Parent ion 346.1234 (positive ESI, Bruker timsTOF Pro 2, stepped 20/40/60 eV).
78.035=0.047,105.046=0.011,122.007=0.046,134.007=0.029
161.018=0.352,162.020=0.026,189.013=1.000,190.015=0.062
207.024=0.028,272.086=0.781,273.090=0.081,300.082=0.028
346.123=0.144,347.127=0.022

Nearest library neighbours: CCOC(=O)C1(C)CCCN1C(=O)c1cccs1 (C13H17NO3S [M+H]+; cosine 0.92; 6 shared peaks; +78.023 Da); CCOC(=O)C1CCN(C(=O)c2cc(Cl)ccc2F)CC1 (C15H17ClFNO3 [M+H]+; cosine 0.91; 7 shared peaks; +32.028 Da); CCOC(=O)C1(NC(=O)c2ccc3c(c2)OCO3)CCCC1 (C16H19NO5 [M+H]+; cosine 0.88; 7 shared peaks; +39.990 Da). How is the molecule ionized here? [M+H]+. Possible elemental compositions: C14H18ClF2N5O (-1.9 ppm), C17H19N3O3S (+4.1 ppm), C14H20F5NOS (-7.1 ppm), C9H18F3N7O2S (-9.7 ppm); 70 CHNOPSFCl formulas within 10 ppm. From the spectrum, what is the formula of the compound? C17H19N3O3S. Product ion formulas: 272.086 C14H14N3OS+, 189.013 C9H5N2OS+, 161.018 C8H5N2S+, 78.035 C5H4N+. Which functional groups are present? ester, amide, pyridine, pyrrolidine, thiazole. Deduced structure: CCOC(=O)C1(C)CCCN1C(=O)c1csc(-c2ccccn2)n1.
